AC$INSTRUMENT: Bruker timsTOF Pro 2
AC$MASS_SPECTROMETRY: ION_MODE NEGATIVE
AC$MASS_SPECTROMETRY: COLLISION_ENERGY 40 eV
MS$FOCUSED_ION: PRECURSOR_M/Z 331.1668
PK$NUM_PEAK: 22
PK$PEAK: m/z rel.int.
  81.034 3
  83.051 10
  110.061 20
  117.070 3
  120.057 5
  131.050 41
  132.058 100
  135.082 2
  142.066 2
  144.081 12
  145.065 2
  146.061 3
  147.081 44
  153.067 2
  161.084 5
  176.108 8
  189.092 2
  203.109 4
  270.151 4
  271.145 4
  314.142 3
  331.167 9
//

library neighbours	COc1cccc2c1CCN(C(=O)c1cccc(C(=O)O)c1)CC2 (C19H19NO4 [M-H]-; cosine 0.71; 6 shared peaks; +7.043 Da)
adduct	[M-H]-
formula	C18H24N2O4
rdbe	8
smiles	C(=O)(C1CCC(C(=O)O)NC1)N1CCc2cccc(OC)c2CC1
